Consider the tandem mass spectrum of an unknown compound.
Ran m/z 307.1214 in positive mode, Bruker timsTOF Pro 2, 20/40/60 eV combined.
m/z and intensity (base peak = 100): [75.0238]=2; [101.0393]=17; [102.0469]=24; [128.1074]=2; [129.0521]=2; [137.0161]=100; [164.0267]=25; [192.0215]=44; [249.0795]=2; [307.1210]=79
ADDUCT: [M+H]+
PRECURSOR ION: C16H20ClN2O2+
FORMULA: C16H19ClN2O2
RDBE: 8
SMILES: CC1CN(Cc2coc(-c3cccc(Cl)c3)n2)CC(C)O1
